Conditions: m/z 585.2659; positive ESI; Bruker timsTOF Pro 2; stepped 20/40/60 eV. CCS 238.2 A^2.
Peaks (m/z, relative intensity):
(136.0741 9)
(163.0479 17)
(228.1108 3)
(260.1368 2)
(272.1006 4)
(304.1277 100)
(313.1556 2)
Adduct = [2M+Na]+
Formula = C13H19N3O4
Precursor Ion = C26H38N6NaO8+
Groups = carboxylic acid, amide, methoxy, pyrrolidine, pyrazole
Smiles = COCC1(C(=O)O)CCCN1C(=O)c1cc(C)n(C)n1
Name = 1-(1,5-dimethyl-1H-pyrazole-3-carbonyl)-2-(methoxymethyl)pyrrolidine-2-carboxylic acid
